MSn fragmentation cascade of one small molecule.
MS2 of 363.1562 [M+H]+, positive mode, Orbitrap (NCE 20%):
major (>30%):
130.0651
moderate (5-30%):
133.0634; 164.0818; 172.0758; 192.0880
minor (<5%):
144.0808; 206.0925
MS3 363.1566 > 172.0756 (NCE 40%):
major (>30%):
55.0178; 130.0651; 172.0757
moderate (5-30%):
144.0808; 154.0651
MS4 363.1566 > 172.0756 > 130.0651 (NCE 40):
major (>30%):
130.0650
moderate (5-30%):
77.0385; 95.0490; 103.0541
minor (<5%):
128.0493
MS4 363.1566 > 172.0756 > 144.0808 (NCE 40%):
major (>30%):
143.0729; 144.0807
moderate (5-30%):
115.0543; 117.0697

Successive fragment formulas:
C19H19N6O2+ -(C8H9N5O)-> C11H10NO+ -(C2H2O)-> C9H8N+
C19H19N6O2+ -(C8H9N5O)-> C11H10NO+ -(CO)-> C10H10N+
formula: C19H18N6O2
smiles: COc1ccc(NC(=O)CCc2c[nH]c3ccccc23)cc1-n1cnnn1
